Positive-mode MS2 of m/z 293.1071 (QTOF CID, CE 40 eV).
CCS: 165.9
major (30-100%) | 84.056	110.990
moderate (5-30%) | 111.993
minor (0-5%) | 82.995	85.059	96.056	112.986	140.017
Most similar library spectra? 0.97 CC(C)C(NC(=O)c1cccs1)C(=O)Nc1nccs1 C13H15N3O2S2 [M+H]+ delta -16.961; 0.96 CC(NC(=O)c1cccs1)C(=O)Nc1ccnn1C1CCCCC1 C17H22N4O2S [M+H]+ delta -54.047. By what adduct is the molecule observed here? [M+H]+. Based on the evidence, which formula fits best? C13H16N4O2S. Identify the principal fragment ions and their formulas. 140.017 C6H6NOS+; 110.990 C5H3OS+; 84.056 C3H6N3+. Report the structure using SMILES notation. CC(C)n1nccc1NC(=O)CNC(=O)c1cccs1.
